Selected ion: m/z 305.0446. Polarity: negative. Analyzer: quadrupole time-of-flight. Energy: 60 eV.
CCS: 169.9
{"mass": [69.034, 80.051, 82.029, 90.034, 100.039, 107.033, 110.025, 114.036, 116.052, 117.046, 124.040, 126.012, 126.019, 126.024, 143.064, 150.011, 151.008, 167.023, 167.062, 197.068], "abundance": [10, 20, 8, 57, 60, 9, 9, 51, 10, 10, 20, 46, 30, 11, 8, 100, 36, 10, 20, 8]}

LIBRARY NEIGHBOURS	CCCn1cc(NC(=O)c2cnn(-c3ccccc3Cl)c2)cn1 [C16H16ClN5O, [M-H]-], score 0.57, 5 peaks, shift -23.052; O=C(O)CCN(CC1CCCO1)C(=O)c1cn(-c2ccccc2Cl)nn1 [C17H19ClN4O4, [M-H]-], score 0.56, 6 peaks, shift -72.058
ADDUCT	[M-H]-
NEUTRAL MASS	306.0520
FORMULA	C13H11ClN4O3
GROUPS	carboxylic acid; amide; benzene ring; aryl chloride
NAME	1-[1-(2-chlorophenyl)-1H-1,2,3-triazole-4-amido]cyclopropane-1-carboxylic acid
SMILES	n1nc(C(=O)NC2(C(=O)O)CC2)cn1-c1ccccc1Cl
